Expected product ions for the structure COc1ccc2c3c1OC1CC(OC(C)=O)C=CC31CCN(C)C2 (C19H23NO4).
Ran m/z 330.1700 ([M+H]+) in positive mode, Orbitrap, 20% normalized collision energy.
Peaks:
58.065=8 "C3H8N+"; 209.096=11 "C15H13O+"; 213.091=57 "C14H13O2+"; 231.101=4 "C14H15O3+"; 270.149=60 "C17H20NO2+"; 273.112=5 "C16H17O4+"; 288.159=6 "C17H22NO3+"; 330.169=100 "C19H24NO4+"
